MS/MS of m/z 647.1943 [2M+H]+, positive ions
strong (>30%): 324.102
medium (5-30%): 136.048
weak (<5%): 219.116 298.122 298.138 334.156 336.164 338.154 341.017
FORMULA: C14H17N3O4S
PRECURSOR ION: C28H35N6O8S2+
RDBE: 8
INSTRUMENT: Bruker timsTOF Pro 2
COLLISION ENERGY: 40 eV
CCS: 234.4
